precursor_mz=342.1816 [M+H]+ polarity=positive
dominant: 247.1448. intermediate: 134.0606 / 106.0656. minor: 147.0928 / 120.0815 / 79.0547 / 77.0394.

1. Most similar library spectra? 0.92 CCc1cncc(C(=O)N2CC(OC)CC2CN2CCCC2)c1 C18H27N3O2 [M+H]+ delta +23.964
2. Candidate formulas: C19H23N3O3 (+1.1 ppm), C11H28ClN7OS (-6.3 ppm), C14H29F2N3S2 (-8.1 ppm), C11H24FN5O6 (+9.6 ppm); 42 CHNOPSFCl formulas within 10 ppm
3. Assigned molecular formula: C19H23N3O3
4. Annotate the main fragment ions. 247.1448 C14H19N2O2+; 134.0606 C8H8NO+; 106.0656 C7H8N+
5. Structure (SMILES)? CCc1cncc(C(=O)N2CC(OC)CC2COc2cccnc2)c1
6. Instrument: Bruker timsTOF Pro 2
7. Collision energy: 20/40/60 eV combined
8. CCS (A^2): 188.1
